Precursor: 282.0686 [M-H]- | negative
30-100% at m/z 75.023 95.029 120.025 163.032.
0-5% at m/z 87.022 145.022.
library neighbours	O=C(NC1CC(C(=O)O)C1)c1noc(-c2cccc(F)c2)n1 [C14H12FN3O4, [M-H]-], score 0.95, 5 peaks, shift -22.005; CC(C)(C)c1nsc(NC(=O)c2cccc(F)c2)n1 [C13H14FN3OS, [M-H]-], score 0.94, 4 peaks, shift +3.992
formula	C15H10FN3O2
fragments	120.025 C7H3FN-; 95.029 C6H4F-; 75.023 C6H3-
rdbe	12
smiles	O=C(Nc1nonc1-c1ccccc1)c1cccc(F)c1
instrument	Bruker timsTOF Pro 2
collision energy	60 eV
ccs	160.6
